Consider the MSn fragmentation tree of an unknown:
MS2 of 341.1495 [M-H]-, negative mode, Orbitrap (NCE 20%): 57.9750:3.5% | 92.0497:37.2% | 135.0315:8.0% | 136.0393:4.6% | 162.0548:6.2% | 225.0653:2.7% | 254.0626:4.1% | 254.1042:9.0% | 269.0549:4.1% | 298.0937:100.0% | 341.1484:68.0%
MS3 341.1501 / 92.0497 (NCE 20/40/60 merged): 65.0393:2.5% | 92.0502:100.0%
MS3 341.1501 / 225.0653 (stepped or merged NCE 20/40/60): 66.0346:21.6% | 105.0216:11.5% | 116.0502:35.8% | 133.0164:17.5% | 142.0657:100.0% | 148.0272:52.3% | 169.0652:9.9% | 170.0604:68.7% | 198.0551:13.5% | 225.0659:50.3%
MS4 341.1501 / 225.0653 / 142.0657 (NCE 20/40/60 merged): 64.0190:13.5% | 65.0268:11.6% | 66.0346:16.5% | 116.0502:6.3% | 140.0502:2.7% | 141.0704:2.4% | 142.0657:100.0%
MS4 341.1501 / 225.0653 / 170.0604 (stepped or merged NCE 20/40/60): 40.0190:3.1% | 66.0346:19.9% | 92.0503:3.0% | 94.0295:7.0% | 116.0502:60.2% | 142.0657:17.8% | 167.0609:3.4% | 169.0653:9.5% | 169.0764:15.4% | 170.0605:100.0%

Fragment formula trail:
C19H21N2O4-, minus C13H15NO4 gives C6H6N-
C19H21N2O4-, minus C6H12O2 gives C13H9N2O2-, minus C3HNO2 gives C10H8N-
C19H21N2O4-, minus C6H12O2 gives C13H9N2O2-, minus C2HNO gives C11H8NO-
Molecular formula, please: C19H22N2O4
Best-matching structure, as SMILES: CCOc1cc(C=NNc2ccccc2C(=O)O)ccc1OC(C)C
